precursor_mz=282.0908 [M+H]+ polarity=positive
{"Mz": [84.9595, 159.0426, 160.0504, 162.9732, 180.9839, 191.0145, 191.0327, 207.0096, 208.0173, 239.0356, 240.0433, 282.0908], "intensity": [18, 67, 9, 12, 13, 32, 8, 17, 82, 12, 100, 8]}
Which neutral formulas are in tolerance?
C12H15N3O3S (+0.4 ppm), C10H9F2N7O (-0.5 ppm), C10H17FNO5P (+2.4 ppm), C7H16ClN7OS (+3.4 ppm), C9H13F2N3O5 (+4.3 ppm); 15 CHNOPSFCl formulas within 5 ppm
What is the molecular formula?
C12H15N3O3S
Write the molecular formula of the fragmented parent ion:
C12H16N3O3S+
Name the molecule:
Ricobendazole
Elucidated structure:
CCC[S+]([O-])c1ccc2nc(NC(=O)OC)[nH]c2c1
Reported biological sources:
Penicillium solitum
Which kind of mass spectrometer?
Orbitrap ID-X
Energy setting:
stepped or merged NCE 20/30/60
